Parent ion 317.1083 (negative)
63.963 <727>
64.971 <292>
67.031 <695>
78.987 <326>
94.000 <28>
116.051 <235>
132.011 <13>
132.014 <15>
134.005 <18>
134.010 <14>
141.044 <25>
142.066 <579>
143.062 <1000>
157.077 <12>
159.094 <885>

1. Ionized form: [M-H]-
2. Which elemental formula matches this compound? C15H18N4O2S
3. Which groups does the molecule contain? nitrile, sulfonamide, benzene ring, pyrazole
4. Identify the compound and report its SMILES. CC(NS(=O)(=O)CCCC#N)c1cccc(-n2cccn2)c1
5. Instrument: Bruker timsTOF Pro 2
6. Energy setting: 60 eV
7. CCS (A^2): 176.1
